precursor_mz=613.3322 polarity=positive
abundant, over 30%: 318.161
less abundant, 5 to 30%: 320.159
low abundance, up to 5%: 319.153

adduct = [2M+Na]+
neutral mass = 295.1718
formula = C15H25N3OS
fragments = 318.161 C15H25N3NaOS+
instrument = Bruker timsTOF Pro 2
collision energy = 20 eV
ccs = 242.1
